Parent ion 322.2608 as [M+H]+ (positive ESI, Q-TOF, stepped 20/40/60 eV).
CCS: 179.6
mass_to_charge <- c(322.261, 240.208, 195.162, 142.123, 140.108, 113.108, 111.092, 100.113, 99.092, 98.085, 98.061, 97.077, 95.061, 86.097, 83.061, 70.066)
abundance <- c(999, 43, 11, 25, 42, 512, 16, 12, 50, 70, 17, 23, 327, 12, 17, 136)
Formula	C17H31N5O
Fragments	113.108 C6H13N2+, 99.092 C5H11N2+, 98.085 C5H10N2+, 95.061 C5H7N2+, 70.066 C4H8N+
Smiles	C1C(CN2CCN(Cc3nccn3C)CC2)OCCN1C(C)C
Name	2-({4-[(1-methyl-1H-imidazol-2-yl)methyl]piperazin-1-yl}methyl)-4-(propan-2-yl)morpholine
